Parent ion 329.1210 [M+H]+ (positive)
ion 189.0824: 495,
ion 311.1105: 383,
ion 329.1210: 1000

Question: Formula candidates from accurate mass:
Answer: C17H14F2N4O (+0.5 ppm), C10H22FN4O3PS (+0.9 ppm), C13H21N4O2PS (+4.4 ppm); 29 CHNOPSFCl formulas within 5 ppm
Question: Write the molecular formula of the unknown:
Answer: C17H14F2N4O
Question: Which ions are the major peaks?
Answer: 311.1105 C17H13F2N4+, 189.0824 C11H10FN2+
Question: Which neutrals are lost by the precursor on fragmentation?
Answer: H2O (water) to 311.1105
Question: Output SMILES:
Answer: O=C(NCCc1ccn(-c2ccc(F)cc2)n1)c1ccc(F)cn1
Question: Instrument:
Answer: Orbitrap ID-X
Question: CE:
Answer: 20% (normalized)
